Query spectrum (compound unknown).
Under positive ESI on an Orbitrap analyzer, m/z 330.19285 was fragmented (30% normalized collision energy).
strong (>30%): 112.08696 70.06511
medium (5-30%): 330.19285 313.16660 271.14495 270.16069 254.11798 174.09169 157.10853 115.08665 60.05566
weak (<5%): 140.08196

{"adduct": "[M+H]+", "neutral_mass": "329.1852", "precursor_ion": "C17H24N5O2+", "fragments": "313.16660 C17H21N4O2+; 270.16069 C16H20N3O+; 254.11798 C16H16NO2+; 174.09169 C11H12NO+; 157.10853 C6H13N4O+; 112.08696 C5H10N3+; 70.06511 C4H8N+; 60.05566 CH6N3+", "neutral_losses": "H3N (ammonia) to 313.16660", "formula": "C17H23N5O2", "rdbe": "9", "groups": "amide, methoxy, primary amine, guanidine, benzene ring", "smiles": "COc1cc(NC(=O)C(N)CCCN=C(N)N)cc2ccccc12", "name": "H-Arg-4MbetaNA"}
